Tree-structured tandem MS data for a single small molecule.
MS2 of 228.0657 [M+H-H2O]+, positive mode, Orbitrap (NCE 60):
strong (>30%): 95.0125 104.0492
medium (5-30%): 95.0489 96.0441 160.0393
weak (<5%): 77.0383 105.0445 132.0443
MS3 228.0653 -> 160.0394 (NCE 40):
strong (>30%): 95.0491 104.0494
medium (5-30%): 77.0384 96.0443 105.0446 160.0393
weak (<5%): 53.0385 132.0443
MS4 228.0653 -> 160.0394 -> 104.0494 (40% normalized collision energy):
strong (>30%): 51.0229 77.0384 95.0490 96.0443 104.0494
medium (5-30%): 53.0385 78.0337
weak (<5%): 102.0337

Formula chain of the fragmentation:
C13H10NO3+ -(C4H4O)-> C9H6NO2+ -(C2O2)-> C7H6N+
1. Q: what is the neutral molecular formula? C13H11NO4
2. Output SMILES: Cc1cccc(C(=O)O)c1NC(=O)c1ccco1
